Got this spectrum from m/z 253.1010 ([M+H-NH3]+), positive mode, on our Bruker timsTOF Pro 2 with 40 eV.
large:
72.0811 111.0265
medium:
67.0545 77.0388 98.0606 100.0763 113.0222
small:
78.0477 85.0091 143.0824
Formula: C12H19N3O2S
Smiles: O=C(NCCc1cccs1)NCC(C)(C)C(N)=O
